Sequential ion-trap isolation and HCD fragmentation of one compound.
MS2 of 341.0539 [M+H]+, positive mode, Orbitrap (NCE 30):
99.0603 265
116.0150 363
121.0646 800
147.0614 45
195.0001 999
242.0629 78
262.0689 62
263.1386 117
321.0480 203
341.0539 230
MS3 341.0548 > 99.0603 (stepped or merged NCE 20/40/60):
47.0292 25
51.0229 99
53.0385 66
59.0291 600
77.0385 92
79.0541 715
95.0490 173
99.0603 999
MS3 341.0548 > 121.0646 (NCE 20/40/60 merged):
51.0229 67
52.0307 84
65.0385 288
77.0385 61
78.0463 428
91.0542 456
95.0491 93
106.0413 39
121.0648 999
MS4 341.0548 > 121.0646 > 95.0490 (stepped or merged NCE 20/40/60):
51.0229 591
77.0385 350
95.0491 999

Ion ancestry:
C10H15F2N4O3S2+ -(C4H7FN4O3S2)-> C6H8F+
Formula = C10H14F2N4O3S2
Smiles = CS(=O)(=O)Nc1nnc(NC(=O)C2CCCC(F)(F)C2)s1
